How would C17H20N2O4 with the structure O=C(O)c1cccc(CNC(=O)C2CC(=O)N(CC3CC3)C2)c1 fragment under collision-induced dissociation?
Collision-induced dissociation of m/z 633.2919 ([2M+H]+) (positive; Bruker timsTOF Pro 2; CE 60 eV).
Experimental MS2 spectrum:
299.140 | 100 <C17H19N2O3+>
245.094 | 99 <C13H13N2O3+>
257.092 | 20 <C14H13N2O3+>
135.045 | 18 <C8H7O2+>
263.103 | 13 <C13H15N2O4+>
171.081 | 10
84.081 | 10 <C5H10N+>
317.149 | 8 <C17H21N2O4+>
270.112 | 8 <C16H16NO3+>
216.067 | 8 <C12H10NO3+>
133.066 | 6
119.049 | 4 <C8H7O+>
82.066 | 4 <C5H8N+>
246.077 | 4 <C13H12NO4+>
275.103 | 4 <C14H15N2O4+>
